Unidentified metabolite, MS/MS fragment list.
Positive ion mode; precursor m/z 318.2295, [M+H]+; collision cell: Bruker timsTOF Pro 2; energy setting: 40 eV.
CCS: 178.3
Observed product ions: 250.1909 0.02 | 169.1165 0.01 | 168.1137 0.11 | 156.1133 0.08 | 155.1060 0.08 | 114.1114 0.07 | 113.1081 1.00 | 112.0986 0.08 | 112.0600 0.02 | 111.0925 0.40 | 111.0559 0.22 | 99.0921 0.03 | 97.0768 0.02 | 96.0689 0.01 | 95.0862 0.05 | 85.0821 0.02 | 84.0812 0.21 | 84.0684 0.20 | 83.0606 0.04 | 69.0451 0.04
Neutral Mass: 317.2216
Precursor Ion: C17H28N5O+
Fragments: 113.1081 C6H13N2+; 111.0925 C6H11N2+; 111.0559 C5H7N2O+
Formula: C17H27N5O
Rdbe: 7
Groups: tertiary amine; urea; piperazine; imidazole
Smiles: CCN1CCN(C(=O)NCCC2=CCCC2)CC1c1ncc[nH]1
Name: N-[2-(cyclopent-1-en-1-yl)ethyl]-4-ethyl-3-(1H-imidazol-2-yl)piperazine-1-carboxamide
